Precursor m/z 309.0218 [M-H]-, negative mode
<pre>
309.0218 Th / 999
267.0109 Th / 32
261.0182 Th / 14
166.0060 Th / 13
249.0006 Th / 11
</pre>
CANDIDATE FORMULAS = C12H11ClN4O2S (-0.2 ppm), C10H12F6S2 (+2.0 ppm), C7H14ClF3N4S2 (-3.1 ppm), C9H12ClFN4O3S (-3.8 ppm), C7H11ClF4N4OS (+4.0 ppm); 46 CHNOPSFCl formulas within 5 ppm
FORMULA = C12H11ClN4O2S
FRAGMENTS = 267.0109 C10H8ClN4OS-
NEUTRAL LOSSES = C2H2O (ketene) to 267.0109
GROUPS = amide; thioether; benzene ring; aryl chloride
SMILES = CSc1nc(=O)c(-c2cc(Cl)ccc2NC(C)=O)n[nH]1
INSTRUMENT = Orbitrap ID-X
COLLISION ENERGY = NCE 20%
